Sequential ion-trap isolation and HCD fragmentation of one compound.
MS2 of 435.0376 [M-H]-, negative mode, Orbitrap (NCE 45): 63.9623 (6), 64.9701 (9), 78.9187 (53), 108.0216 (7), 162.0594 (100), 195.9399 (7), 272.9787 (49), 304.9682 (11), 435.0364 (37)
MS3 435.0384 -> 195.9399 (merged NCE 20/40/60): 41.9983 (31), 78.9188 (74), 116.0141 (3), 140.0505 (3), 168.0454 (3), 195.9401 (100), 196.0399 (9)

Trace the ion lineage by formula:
C19H20BrN2O3S- -(C12H17NO2S)-> C7H3BrNO-
What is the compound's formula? C19H21BrN2O3S. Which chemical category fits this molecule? Anilides. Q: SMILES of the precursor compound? O=C(Nc1cccc(Br)c1)c1cccc(S(=O)(=O)N2CCCCCC2)c1. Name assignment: AK-7.
